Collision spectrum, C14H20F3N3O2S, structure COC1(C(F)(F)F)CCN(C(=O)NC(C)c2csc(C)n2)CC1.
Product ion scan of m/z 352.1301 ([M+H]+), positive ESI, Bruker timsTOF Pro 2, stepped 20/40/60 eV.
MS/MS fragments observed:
85.012[11]; 126.038[100]; 132.063[4] C6H8F2N+; 152.069[6] C6H9F3N+; 169.044[36]; 184.095[17] C7H13F3NO+; 210.074[2]; 352.131[15] C14H21F3N3O2S+
